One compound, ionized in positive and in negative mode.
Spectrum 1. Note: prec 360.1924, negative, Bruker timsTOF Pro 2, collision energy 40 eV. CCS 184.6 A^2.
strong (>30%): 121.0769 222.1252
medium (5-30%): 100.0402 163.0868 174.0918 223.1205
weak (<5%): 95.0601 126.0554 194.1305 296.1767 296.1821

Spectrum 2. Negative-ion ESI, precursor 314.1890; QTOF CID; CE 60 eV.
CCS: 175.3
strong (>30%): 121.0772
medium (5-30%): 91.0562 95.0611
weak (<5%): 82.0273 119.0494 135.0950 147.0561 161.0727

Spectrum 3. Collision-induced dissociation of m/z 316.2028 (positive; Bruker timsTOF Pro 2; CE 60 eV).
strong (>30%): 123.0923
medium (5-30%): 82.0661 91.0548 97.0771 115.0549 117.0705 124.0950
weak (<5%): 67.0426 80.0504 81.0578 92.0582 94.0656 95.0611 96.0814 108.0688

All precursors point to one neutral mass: 315.1942 from 360.1924 as [M+HCOO]-, 315.1963 from 314.1890 as [M-H]-, 315.1955 from 316.2028 as [M+H]+.
1. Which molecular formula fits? C18H25N3O2
2. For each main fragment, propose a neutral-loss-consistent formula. from the [M-H]- precursor, 121.0772 C7H9N2-, 95.0611 C5H7N2-, 91.0562 C7H7-
3. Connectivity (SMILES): Cc1n[nH]c(C)c1C(C)CC(=O)NCC(O)Cc1ccccc1
